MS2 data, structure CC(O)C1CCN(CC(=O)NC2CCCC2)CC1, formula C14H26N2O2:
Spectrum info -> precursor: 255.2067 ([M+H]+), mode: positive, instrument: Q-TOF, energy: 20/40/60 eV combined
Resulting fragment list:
81.0710=4;94.0662=2;95.0737=2;96.0819=3
97.0666=7;109.0895=3;124.1130=19;140.1079=4
142.1235=83;237.1970=3;255.2073=100
CCS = 167.3
